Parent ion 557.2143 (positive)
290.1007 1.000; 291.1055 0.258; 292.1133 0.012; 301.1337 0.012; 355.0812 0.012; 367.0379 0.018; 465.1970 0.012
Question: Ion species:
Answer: [2M+Na]+
Question: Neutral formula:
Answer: C14H13N5O
Question: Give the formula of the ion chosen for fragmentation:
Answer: C28H26N10NaO2+
Question: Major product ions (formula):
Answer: 290.1007 C14H13N5NaO+
Question: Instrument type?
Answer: Bruker timsTOF Pro 2
Question: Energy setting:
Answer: 20 eV
Question: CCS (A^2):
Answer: 229.8
